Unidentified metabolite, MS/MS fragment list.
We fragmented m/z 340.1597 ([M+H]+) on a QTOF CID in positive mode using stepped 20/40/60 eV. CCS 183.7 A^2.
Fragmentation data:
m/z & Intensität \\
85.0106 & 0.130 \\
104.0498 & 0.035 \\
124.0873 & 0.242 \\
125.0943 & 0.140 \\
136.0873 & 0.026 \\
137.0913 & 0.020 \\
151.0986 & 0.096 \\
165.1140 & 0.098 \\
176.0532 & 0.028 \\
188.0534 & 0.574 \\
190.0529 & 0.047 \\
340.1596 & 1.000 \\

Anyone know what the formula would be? C18H21N5S. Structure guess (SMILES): CCc1nnc2n1CCN(Cc1sc(-c3ccccc3)nc1C)C2.
